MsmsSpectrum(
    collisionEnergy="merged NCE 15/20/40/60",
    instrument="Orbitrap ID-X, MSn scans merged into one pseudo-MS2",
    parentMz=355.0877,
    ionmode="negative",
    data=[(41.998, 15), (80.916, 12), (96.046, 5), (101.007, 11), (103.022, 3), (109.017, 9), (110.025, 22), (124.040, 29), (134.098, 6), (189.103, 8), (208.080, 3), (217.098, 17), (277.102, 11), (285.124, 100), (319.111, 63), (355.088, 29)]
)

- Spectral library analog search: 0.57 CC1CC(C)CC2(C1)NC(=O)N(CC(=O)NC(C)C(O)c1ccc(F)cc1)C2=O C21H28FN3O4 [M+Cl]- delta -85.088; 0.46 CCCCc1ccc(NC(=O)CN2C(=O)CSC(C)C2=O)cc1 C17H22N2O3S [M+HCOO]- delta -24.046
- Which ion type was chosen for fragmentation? [M+Cl]-
- Formula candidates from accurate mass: C9H23ClFN4O3P (+0.8 ppm), C16H20N2O3S (-3.6 ppm), C13H22Cl2N4O (+3.8 ppm); 28 CHNOPSFCl formulas within 5 ppm
- Based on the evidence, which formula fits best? C16H20N2O3S
- Do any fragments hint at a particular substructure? 41.998 = cyanate
- SMILES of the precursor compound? Cc1cc(C)c(NC(=O)CN2C(=O)CSC(C)C2=O)c(C)c1
